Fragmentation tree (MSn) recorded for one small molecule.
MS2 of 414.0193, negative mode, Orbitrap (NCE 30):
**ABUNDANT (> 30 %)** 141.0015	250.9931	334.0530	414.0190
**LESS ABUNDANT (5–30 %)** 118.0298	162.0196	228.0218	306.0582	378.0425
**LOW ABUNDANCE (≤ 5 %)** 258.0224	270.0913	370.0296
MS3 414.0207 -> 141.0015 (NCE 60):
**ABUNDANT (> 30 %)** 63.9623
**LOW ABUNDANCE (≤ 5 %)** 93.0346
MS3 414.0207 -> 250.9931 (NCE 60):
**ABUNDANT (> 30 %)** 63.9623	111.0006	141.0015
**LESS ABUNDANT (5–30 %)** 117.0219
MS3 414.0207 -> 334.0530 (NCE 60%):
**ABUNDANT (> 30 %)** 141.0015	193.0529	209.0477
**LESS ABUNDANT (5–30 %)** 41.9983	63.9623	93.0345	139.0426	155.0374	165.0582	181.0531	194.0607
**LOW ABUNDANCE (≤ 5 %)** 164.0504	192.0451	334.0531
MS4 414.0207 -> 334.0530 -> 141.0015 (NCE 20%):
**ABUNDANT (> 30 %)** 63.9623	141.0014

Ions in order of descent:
C20H13ClNO5S- -(C14H8ClNO3)-> C6H5O2S-
C20H13ClNO5S- -(C8H5NO3)-> C12H8ClO2S-
C20H13ClNO5S- -(CHClO2)-> C19H12NO3S- -(C13H7NO)-> C6H5O2S-
Adduct	[M-H]-
Formula	C20H14ClNO5S
Class	Benzenoids > Benzene and substituted derivatives > Anilides
Smiles	O=C(Nc1ccccc1C(=O)O)c1cc(S(=O)(=O)c2ccccc2)ccc1Cl
